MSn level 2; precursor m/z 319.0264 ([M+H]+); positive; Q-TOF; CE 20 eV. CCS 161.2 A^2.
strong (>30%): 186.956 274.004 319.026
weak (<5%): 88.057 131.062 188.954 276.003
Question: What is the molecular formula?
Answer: C12H13BrF2N2O
Question: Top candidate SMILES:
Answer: NC(=O)C1CC(F)CN1Cc1ccc(Br)c(F)c1
Question: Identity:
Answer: (2S,4R)-1-[(4-bromo-3-fluorophenyl)methyl]-4-fluoropyrrolidine-2-carboxamide
